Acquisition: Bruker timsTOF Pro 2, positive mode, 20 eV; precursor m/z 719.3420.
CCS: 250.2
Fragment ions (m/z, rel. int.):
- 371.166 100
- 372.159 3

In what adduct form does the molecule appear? [2M+Na]+. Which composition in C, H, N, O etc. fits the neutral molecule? C15H23F3N4O2.
